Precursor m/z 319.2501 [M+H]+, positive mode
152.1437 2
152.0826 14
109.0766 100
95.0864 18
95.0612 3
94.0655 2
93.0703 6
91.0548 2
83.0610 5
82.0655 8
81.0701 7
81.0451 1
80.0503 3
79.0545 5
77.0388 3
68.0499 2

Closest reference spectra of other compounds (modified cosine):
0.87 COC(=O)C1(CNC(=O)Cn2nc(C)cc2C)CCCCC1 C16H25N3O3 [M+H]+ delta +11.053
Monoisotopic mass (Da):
318.2420
Formula:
C18H30N4O
Write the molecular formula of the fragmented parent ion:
C18H31N4O+
Which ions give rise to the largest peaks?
152.0826 C7H10N3O+; 109.0766 C6H9N2+; 95.0864 C7H11+; 82.0655 C5H8N+; 81.0701 C6H9+
Substructure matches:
urea; pyrazole
Which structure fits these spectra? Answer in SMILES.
CC(C)C1N(C(=O)NCCc2cnn(C)c2)CC12CCCCC2
Instrument:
Bruker timsTOF Pro 2
Energy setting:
60 eV
CCS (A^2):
179.6
